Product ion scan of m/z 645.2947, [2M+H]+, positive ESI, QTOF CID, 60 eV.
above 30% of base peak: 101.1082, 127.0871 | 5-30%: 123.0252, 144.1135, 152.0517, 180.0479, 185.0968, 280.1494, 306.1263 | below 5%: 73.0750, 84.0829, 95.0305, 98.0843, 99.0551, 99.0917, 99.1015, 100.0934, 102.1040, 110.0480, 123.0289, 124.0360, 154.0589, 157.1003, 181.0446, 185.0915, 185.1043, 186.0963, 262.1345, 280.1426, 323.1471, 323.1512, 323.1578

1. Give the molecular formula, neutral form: C15H19FN4O3
2. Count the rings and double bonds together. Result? 8
3. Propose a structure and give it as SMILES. NC(=O)N1CCCN(C(=O)CNC(=O)c2cccc(F)c2)CC1
